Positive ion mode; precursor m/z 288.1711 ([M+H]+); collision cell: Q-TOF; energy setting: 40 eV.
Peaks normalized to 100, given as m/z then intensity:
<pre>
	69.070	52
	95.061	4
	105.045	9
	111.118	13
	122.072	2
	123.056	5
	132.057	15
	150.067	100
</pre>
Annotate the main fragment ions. 150.067 C7H8N3O+, 132.057 C7H6N3+, 123.056 C6H7N2O+, 111.118 C8H15+, 105.045 C6H5N2+, 95.061 C5H7N2+, 69.070 C5H9+. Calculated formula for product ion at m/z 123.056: C6H7N2O+. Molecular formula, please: C16H21N3O2. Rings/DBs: 8. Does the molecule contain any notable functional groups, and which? pyridine. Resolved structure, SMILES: Cc1ccc(-c2noc(C3CCC(C)(C)CC3)n2)c(=O)[nH]1.
